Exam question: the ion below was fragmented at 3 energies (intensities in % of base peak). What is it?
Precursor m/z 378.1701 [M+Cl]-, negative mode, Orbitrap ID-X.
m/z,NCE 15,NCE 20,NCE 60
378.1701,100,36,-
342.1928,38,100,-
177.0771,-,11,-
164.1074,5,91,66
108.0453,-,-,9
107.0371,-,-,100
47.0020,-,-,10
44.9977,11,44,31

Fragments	342.1928 C18H24N5O2-, 164.1074 C10H14NO-
Formula	C18H25N5O2
Smiles	Cc1nc2n(n1)CC(NC(=O)Nc1cccc(OCC(C)C)c1)CC2
